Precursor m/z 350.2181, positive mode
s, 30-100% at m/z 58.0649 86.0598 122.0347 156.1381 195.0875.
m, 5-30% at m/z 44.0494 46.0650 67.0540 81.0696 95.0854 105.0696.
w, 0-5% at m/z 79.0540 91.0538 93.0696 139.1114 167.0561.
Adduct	[M+H]+
Neutral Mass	349.2114
Formula	C17H27N5O3
Fragments	195.0875 C8H11N4O2+; 156.1381 C9H18NO+; 122.0347 C5H4N3O+; 86.0598 C4H8NO+; 81.0696 C6H9+; 67.0540 C5H7+; 58.0649 C3H8N+; 44.0494 C2H6N+
Smiles	CN(C)C(=O)Cn1ccc(NC(=O)N2CCC3(CCOCC3)CC2)n1
Instrument	Orbitrap ID-X
Collision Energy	60% (normalized)
